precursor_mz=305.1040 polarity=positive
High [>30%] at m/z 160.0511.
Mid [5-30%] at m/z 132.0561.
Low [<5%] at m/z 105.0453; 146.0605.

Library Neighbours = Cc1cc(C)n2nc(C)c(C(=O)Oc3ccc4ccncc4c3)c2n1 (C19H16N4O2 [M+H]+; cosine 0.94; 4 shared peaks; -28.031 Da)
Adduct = [M+H]+
Neutral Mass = 304.0960
Formula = C17H12N4O2
Fragments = 160.0511 C8H6N3O+; 132.0561 C7H6N3+
Groups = ester, benzene ring, pyridine, pyrazole, pyrimidine
Smiles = n1cc(OC(=O)c2cnn3ccc(C)nc23)cc2ccccc12
Instrument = Bruker timsTOF Pro 2
Collision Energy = 40 eV
Ccs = 173.1
